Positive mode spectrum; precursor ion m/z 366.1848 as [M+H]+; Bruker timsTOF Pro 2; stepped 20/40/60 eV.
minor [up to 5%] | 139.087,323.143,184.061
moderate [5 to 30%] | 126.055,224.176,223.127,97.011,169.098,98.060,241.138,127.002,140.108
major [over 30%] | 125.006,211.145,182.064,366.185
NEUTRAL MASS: 365.1773
PRECURSOR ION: C18H28N3O3S+
FRAGMENTS: 211.145 C11H19N2O2+, 182.064 C9H12NOS+, 125.006 C6H5OS+
FORMULA: C18H27N3O3S
RDBE: 7
GROUPS: amide; lactam; thiophene
SMILES: Cc1cscc1C(=O)N(C)CCN(C(=O)C1CC(=O)N(C)C1)C(C)C
